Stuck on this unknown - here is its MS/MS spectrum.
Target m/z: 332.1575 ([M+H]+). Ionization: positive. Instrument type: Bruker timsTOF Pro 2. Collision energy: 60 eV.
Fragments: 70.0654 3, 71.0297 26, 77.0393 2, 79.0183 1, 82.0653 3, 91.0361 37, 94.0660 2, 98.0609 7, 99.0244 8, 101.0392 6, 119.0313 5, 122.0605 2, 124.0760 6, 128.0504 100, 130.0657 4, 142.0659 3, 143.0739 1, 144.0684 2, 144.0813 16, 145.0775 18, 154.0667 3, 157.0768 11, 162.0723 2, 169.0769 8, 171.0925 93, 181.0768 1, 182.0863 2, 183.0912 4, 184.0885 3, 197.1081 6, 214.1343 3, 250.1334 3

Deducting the [M+H]+ adduct from the precursor gives 332.1575 - 1.0073 = 331.1502 Da.
Mass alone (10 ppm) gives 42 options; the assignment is C18H19F2N3O, error +1.8 ppm, RDBE 10.
The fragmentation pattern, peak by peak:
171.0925 C8H12FN2O+, loss of C10H8FN
169.0769 C8H10FN2O+, loss of C10H10FN
157.0768 C7H10FN2O+, loss of C11H10FN
128.0504 C6H7FNO+, loss of C12H13FN2
101.0392 C5H6FO+, loss of C13H14FN3
99.0244 C5H4FO+, loss of C13H16FN3
98.0609 C5H8NO+, loss of C13H12F2N2
91.0361 C4H5F2+, loss of C14H15N3O
71.0297 C4H4F+, loss of C14H16FN3O
Which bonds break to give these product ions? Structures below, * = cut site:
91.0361 *C1CC(F)(F)C1
The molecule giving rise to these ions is O=C(C1CC(F)(F)C1)N1CCN(c2ccc3ccccc3n2)CC1 (C18H19F2N3O).
